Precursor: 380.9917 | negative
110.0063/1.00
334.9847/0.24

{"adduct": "[M+HCOO]-", "neutral_mass": "335.9932", "formula": "C14H13BrN2OS", "fragments": "334.9847 C14H12BrN2OS-; 110.0063 C5H4NS-", "smiles": "O=C(CCSc1ccccn1)Nc1ccc(Br)cc1", "name": "N-(4-bromophenyl)-3-(2-pyridinylsulfanyl)propanamide", "instrument": "Orbitrap ID-X", "collision_energy": "NCE 20%"}
